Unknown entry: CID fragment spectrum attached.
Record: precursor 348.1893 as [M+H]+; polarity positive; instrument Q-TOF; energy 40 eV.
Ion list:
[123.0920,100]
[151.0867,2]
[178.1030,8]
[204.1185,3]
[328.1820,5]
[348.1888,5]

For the [M+H]+ case the neutral comes to 348.1893 - 1.0073 = 347.1820 Da.
Formula: C19H23F2N3O, +3.2 ppm, RDBE 9 (one of 34 candidates at 10 ppm).
Observed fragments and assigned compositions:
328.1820 C19H23FN3O+, loss of hydrogen fluoride (FH)
204.1185 C13H15FN+, loss of C6H9FN2O
178.1030 C11H13FN+, loss of C8H11FN2O
123.0920 C7H11N2+, loss of C12H13F2NO
Q: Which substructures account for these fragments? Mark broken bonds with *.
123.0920 *C(C)c1c(C)n[nH]c1C
Structure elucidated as Cc1cc(F)cc(C2(F)CCN(C(=O)C(C)c3c(C)n[nH]c3C)C2)c1; its formula is C19H23F2N3O.
